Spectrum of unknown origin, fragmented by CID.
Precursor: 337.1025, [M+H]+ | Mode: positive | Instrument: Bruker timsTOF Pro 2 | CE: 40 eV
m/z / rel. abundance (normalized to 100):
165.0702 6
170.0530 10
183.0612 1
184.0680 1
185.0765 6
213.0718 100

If [M+H]+ is correct, the neutral compound is 337.1025 - 1.0073 = 336.0952 Da.
There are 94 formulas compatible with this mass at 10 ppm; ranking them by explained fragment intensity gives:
C24H13FO +0.5 ppm, 100%
C15H16N2O7 -1.6 ppm, 100%
C16H17FN2O3S +2.5 ppm, 100%
C21H14F2O2 -2.9 ppm, 100%
Tie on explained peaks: C16H17FN2O3S vs C24H13FO. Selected C16H17FN2O3S at +2.5 ppm, RDBE 9.
Identify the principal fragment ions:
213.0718 C14H10FO+, loss of C2H8N2O2S
185.0765 C13H10F+, loss of C3H8N2O3S
170.0530 C12H7F+, loss of C4H11N2O3S
165.0702 C13H9+, loss of C3H9FN2O3S
Fragment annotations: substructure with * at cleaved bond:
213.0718 *C(=O)c1ccc(-c2ccc(C)cc2)cc1F
185.0765 *c1ccc(-c2ccc(C)cc2)cc1F
170.0530 *c1ccc(-c2ccc(*)c(F)c2)cc1
165.0702 *c1ccc(-c2ccc(C)cc2)cc1*
Note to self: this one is c1cc(-c2ccc(C)cc2)cc(F)c1C(=O)NCCS(N)(=O)=O, C16H17FN2O3S.
